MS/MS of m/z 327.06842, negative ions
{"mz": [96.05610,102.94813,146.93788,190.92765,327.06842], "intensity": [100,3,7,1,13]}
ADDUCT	[M-H]-
NEUTRAL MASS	328.0761
FORMULA	C13H17ClN4O2S
SMILES	Cc1nc(C)n(C(C)CNS(=O)(=O)c2ccc(Cl)cc2)n1
INSTRUMENT	Orbitrap ID-X
COLLISION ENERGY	NCE 30%
